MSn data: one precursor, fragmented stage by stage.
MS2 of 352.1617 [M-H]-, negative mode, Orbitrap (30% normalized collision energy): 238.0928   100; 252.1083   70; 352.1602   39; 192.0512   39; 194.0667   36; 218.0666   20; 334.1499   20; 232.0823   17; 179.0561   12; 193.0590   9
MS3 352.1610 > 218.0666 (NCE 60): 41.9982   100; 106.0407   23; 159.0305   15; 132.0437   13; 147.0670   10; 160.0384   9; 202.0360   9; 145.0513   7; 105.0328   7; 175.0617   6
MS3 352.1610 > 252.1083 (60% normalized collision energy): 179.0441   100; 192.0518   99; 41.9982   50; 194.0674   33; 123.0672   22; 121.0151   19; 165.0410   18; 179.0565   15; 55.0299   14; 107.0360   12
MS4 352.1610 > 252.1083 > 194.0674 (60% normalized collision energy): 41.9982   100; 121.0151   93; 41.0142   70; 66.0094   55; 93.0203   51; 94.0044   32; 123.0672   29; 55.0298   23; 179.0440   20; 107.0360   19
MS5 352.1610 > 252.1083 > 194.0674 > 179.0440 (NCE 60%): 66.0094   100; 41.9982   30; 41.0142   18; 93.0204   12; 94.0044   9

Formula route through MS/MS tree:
C15H22N5O5- -(C6H14O3)-> C9H8N5O2-
C15H22N5O5- -(C5H8O2)-> C10H14N5O3- -(C3H6O)-> C7H8N5O2- -(CH3)-> C6H5N5O2-
FORMULA	C15H23N5O5
SMILES	C(=C)COCC(O)Cn1c(NCC(C)O)nc2c1c(=O)[nH]c(=O)n2C
